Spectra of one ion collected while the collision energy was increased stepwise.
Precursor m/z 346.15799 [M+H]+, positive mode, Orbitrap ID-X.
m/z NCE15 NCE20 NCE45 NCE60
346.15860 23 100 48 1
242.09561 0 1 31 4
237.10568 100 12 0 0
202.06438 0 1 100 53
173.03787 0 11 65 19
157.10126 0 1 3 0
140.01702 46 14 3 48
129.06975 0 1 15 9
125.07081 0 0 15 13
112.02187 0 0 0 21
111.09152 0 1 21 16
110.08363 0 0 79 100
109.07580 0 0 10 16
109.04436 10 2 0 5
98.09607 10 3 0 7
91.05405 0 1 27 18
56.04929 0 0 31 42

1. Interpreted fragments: 242.09561 C10H16N3O2S+; 202.06438 C7H12N3O2S+; 173.03787 C6H9N2O2S+; 129.06975 C10H9+; 112.02187 C5H6NS+; 111.09152 C6H11N2+; 110.08363 C6H10N2+; 109.07580 C6H9N2+
2. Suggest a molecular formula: C18H23N3O2S
3. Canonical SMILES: Cc1nn(C)c(C)c1S(=O)(=O)N1CC2(CC(c3ccccc3)C2)C1
